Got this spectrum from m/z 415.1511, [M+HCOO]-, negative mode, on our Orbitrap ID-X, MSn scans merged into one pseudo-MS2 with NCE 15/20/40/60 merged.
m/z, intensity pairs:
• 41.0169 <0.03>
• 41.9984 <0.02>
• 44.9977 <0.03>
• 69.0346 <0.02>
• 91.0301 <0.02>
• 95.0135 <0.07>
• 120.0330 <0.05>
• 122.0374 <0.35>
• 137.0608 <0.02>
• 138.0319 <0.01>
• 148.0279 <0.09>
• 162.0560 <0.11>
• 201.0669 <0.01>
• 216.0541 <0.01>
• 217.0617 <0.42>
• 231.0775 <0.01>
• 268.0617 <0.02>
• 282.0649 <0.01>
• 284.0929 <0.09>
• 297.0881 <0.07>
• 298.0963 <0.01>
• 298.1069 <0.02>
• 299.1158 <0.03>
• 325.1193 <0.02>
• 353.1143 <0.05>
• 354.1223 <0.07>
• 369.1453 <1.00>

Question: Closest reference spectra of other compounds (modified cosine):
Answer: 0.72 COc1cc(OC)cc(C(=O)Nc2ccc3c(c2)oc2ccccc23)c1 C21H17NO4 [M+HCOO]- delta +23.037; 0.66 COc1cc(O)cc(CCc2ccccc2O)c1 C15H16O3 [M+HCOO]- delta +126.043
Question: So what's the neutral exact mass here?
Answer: 370.1529
Question: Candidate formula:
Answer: C20H22N2O5
Question: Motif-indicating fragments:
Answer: 41.9984 = cyanate
Question: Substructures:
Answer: amide, lactam, methoxy, benzene ring
Question: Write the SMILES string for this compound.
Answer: COc1cc(OC)cc(C(=O)Nc2ccc(N3CCCC3=O)c(OC)c2)c1
